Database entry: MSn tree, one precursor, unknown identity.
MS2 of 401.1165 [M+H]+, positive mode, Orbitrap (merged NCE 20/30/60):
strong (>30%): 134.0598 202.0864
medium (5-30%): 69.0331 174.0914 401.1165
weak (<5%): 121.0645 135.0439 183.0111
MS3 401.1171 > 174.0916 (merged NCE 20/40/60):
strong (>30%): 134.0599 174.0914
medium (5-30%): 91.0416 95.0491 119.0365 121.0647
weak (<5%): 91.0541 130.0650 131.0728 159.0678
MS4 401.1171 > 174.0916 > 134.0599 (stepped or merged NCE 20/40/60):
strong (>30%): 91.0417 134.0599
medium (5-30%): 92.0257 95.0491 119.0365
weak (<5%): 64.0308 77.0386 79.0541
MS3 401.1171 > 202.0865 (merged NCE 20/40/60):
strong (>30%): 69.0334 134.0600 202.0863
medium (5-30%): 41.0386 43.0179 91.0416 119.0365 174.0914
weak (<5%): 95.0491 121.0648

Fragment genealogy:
C20H21N2O5S+ -(C9H9NO4S)-> C11H12NO+ -(C3H4)-> C8H8NO+
C20H21N2O5S+ -(C8H9NO3S)-> C12H12NO2+
Formula: C20H20N2O5S
Smiles: COc1ccc(-c2nc(CCNC(=O)c3cccc(S(C)(=O)=O)c3)co2)cc1
